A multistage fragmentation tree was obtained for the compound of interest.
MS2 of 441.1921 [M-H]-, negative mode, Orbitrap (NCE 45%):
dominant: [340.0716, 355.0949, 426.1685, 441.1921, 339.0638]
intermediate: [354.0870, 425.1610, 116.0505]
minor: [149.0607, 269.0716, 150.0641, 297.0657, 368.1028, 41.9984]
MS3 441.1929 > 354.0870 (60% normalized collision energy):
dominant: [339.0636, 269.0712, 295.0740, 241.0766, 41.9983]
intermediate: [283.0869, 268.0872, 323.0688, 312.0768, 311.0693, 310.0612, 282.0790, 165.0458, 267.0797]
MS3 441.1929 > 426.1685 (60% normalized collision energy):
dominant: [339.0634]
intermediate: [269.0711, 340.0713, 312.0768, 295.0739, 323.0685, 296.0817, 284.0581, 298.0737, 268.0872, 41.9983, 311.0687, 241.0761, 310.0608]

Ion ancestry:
C26H25N4O3- -(C5H13N)-> C21H12N3O3-
C26H25N4O3- -(CH3)-> C25H22N4O3-
Provide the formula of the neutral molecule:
C26H26N4O3
SMILES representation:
COc1ccc2c(c1)c(C1=C(c3c[nH]c4ccccc34)C(=O)NC1=O)cn2CCCN(C)C
